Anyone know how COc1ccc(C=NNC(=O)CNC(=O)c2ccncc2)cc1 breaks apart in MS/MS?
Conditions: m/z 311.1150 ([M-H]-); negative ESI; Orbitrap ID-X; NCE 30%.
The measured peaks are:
178.0623:100 161.0357:84 177.0544:70 41.9983:26 99.0200:25 134.0487:22 135.0564:13 160.0517:8 149.0721:7 117.0459:7 311.1153:5 71.0250:3 121.0407:2 118.0298:2
